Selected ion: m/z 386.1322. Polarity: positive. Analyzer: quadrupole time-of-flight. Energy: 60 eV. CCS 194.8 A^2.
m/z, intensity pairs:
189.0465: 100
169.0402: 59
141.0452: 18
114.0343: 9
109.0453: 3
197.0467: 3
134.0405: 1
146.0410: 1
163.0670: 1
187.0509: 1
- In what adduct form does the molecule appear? [M+H]+
- Theoretical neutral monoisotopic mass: 385.1238
- Label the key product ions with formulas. 141.0452 C9H5N2+, 114.0343 C8H4N+, 109.0453 C7H6F+
- Candidate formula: C20H17F2N3O3
- Assigned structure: O=C(Nc1cnc2c(F)cccc2c1)C(=O)NC(CO)Cc1ccc(F)cc1
- Compound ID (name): N-[1-(4-fluorophenyl)-3-hydroxypropan-2-yl]-N'-(8-fluoroquinolin-3-yl)ethanediamide
